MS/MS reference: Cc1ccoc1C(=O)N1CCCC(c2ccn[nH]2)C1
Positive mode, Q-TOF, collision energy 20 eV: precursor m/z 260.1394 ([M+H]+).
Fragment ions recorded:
Large [> 30 %]: 178.0981,260.1399
Medium [5–30 %]: 161.0715,109.0288,135.0921
Collision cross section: 155.7
